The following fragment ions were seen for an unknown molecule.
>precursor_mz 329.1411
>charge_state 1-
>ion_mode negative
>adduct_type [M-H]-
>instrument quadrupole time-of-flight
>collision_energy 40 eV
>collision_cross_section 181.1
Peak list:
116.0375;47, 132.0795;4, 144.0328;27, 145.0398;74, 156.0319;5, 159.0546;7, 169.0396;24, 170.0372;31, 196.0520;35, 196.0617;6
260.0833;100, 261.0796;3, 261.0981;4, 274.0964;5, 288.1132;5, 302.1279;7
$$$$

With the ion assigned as [M-H]-, the free molecule has mass 329.1411 + 1.0073 = 330.1484.
Formula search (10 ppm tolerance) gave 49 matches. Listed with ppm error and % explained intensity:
C12H20ClFN8 +0.1 ppm, 96%
C20H18N4O +1.0 ppm, 98%
C17H19FN4O2 -2.5 ppm, 97%
C18H23N2O2P -4.1 ppm, 98%
C19H23ClN2O -4.6 ppm, 98%
Tied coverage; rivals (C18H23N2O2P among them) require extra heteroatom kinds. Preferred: C20H18N4O, +1.0 ppm, RDBE 14.
Annotated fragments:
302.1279 C19H16N3O-, loss of hydrogen cyanide (CHN)
260.0833 C16H10N3O-, loss of C4H7N
196.0520 C11H6N3O-, loss of C9H11N
170.0372 C9H4N3O-, loss of C11H13N
169.0396 C10H5N2O-, loss of C10H12N2
159.0546 C9H7N2O-, loss of C11H10N2
145.0398 C8H5N2O-, loss of C12H12N2
144.0328 C8H4N2O-, loss of C12H13N2
116.0375 C7H4N2-, loss of C13H13N2O
Bond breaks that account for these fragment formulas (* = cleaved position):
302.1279 *Cn1c(CN2CCCc3ccccc32)nc2ccccc2c1=O
196.0520 *Cc1nc2ccccc2c(=O)n1CC#N
169.0396 *Cc1nc2ccccc2c(=O)n1C*
145.0398 *c1nc2ccccc2c(=O)n1*
Note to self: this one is N#CCn1c(CN2CCCc3ccccc32)nc2ccccc2c1=O, C20H18N4O.
